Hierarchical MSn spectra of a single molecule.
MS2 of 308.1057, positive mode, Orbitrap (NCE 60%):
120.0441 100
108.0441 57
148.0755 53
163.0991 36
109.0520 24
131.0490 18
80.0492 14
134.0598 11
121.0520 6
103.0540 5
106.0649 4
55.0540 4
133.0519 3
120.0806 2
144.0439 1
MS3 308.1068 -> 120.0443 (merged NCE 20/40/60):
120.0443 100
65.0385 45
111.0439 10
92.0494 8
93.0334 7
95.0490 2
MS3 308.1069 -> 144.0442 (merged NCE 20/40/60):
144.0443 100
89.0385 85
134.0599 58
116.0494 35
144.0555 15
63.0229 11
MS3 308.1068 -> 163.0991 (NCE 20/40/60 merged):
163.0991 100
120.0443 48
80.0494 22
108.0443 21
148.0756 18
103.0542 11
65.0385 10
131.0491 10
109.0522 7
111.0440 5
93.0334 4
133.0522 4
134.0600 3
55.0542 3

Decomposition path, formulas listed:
C14H18N3O3S+ -(C7H12N2O2S)-> C7H6NO+
C14H18N3O3S+ -(C5H12N2O2S)-> C9H6NO+
C14H18N3O3S+ -(C4H5N2O2S)-> C10H13NO+
Question: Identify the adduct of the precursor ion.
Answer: [M+H]+
Question: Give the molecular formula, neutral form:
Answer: C14H17N3O3S
Question: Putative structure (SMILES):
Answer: CCC1CN(S(=O)(=O)c2cn(C)cn2)c2ccccc2O1
Question: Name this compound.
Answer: 2-ethyl-4-[(1-methyl-1H-imidazol-4-yl)sulfonyl]-3,4-dihydro-2H-1,4-benzoxazine
